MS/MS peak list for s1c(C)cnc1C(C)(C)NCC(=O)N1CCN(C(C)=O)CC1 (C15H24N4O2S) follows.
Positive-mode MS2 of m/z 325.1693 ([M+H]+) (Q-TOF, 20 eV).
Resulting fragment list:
226.1556 18
186.1243 9
140.0533 100
CCS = 173.7
